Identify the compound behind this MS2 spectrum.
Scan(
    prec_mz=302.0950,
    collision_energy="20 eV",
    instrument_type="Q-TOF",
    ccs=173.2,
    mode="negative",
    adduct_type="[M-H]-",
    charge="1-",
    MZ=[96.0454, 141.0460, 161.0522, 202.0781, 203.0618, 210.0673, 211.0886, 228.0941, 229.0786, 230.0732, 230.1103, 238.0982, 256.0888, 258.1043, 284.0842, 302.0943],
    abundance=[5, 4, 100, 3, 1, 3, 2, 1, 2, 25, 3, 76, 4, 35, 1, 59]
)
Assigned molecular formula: C15H14FN3O3. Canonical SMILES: O=C(O)C1CCCN1C(=O)c1ccc(-n2cccn2)c(F)c1.
